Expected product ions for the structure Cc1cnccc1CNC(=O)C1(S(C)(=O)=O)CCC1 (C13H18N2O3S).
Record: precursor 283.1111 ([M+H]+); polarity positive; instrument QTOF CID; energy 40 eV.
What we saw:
[94.0658]=0.085 / [107.0736]=0.052 / [121.0768]=1.000 / [146.0970]=0.022 / [149.0716]=0.025 / [176.0956]=0.021 / [189.1029]=0.026 / [203.1188]=0.037 / [204.1259]=0.027
Ion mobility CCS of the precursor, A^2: 163.7
